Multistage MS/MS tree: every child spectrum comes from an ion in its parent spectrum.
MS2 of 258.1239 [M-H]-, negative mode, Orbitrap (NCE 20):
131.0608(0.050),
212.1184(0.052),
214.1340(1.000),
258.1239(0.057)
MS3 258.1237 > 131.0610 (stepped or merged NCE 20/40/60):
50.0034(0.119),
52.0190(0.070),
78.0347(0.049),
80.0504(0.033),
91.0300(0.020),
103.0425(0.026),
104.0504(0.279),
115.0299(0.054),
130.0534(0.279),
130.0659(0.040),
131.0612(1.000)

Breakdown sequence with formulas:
C14H16N3O2- -(C6H9NO2)-> C8H7N2-
Give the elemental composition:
C14H17N3O2
Resolved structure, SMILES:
CC(C)(C)c1cc(C(=O)O)nn1Cc1cccnc1
